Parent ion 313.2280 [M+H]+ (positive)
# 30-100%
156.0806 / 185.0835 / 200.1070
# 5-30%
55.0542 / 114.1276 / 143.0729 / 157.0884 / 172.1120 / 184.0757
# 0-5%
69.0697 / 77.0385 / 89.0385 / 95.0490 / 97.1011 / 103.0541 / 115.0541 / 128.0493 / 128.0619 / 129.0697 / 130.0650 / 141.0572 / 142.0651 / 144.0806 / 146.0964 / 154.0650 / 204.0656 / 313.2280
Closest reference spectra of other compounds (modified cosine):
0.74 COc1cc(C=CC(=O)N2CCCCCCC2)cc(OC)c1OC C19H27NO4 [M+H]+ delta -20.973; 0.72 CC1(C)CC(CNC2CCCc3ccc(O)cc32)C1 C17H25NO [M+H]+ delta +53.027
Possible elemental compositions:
C12H30ClFN6 (+0.9 ppm), C20H28N2O (+1.8 ppm), C10H29FN8S (-4.1 ppm), C19H33ClO (-4.1 ppm); 7 CHNOPSFCl formulas within 5 ppm
Formula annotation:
C20H28N2O
What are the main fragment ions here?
200.1070 C13H14NO+; 185.0835 C12H11NO+; 172.1120 C12H14N+; 157.0884 C11H11N+; 156.0806 C11H10N+
Functional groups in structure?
tertiary amine, benzene ring, pyridine, piperidine
Report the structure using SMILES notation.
c12ccc(CC)cc1c(=O)c(CN1CCCCC1CC)c(C)[nH]2
Compound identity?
6-ethyl-3-[(2-ethyl-1-piperidinyl)methyl]-2-methyl-4-quinolinol
Which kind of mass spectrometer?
Orbitrap ID-X, MSn scans merged into one pseudo-MS2
Which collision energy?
NCE 20/30/40/60 merged
